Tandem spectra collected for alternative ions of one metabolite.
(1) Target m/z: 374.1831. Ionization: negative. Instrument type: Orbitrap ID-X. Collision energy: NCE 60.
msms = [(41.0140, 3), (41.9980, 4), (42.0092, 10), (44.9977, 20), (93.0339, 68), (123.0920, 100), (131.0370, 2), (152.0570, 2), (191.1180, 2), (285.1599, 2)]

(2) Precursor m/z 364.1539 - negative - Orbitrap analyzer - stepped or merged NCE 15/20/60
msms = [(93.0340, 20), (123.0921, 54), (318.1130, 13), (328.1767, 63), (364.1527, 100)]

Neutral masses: 329.1849 from 374.1831 as [M+HCOO]-, 329.1845 from 364.1539 as [M+Cl]-.
Question: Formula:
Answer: C17H23N5O2
Question: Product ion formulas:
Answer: from the [M+HCOO]- precursor, 93.0339 C6H5O-, 41.9980 CNO-
Question: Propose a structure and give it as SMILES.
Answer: CC(Oc1ccccc1)C(=O)NCc1nnnn1C1CCCCC1
